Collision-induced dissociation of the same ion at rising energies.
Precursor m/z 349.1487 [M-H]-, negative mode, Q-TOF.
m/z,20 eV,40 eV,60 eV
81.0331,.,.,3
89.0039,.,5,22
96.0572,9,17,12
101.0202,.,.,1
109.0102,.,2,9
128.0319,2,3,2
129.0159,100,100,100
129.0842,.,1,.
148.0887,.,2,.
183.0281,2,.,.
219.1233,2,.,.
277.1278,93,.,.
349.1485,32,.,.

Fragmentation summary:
277.1278 C14H15F2N4-; 129.0159 C6H3F2O-; 96.0572 C4H6N3-
Which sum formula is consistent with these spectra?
C17H20F2N4O2
SMILES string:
CCc1nc2n(n1)CCCC2NC(=O)C(C)Oc1ccc(F)c(F)c1
